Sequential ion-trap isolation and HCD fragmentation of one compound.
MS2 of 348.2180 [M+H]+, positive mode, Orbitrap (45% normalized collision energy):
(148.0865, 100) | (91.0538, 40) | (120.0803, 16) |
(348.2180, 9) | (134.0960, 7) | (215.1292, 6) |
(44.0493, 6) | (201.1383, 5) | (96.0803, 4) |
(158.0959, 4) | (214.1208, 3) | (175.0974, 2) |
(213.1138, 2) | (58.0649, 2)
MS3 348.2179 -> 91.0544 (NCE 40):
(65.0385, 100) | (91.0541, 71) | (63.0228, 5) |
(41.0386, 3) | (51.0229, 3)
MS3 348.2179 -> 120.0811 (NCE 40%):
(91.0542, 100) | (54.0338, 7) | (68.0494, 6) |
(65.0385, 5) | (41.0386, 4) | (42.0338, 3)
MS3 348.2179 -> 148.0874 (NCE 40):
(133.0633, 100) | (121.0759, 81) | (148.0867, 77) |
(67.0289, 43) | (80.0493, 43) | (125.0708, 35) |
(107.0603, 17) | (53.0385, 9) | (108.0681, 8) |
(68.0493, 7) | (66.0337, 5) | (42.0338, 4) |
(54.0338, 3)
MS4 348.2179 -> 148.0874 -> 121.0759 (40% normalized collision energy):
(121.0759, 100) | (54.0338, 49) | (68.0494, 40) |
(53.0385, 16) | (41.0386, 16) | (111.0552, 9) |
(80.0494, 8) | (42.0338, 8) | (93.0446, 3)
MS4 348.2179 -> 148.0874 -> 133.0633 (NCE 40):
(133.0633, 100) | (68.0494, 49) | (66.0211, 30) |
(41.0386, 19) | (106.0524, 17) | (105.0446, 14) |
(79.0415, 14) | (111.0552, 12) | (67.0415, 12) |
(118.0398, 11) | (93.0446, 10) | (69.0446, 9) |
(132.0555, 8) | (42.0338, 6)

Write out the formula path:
C21H26N5+ -(C14H19N5)-> C7H7+
C21H26N5+ -(C13H16N4)-> C8H10N+
C21H26N5+ -(C13H16N2)-> C8H10N3+ -(CHN)-> C7H9N2+
C21H26N5+ -(C13H16N2)-> C8H10N3+ -(CH3)-> C7H7N3+
FORMULA: C21H25N5
SMILES: c1ccccc1CN1CC2CN(c3cc(C)nc4cc(C)nn34)CC2C1
